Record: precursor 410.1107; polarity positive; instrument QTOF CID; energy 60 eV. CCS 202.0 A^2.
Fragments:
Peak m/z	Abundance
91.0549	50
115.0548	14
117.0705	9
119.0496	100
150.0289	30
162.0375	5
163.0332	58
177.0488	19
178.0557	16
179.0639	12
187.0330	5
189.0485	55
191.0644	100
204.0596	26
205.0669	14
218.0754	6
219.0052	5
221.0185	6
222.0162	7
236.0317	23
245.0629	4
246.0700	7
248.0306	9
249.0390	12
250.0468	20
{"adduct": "[M+H]+", "neutral_mass": "409.1031", "precursor_ion": "C20H20N5OS2+", "fragments": "204.0596 C10H10N3S+; 191.0644 C10H11N2S+; 189.0485 C10H9N2S+; 163.0332 C8H7N2S+; 91.0549 C7H7+", "formula": "C20H19N5OS2", "rdbe": "14", "groups": "aniline nitrogen; thioether; benzene ring; thiophene; pyrimidine", "smiles": "Cc1ccc(-c2nnc(CSc3nc(N)c4c5c(sc4n3)CCCC5)o2)cc1"}
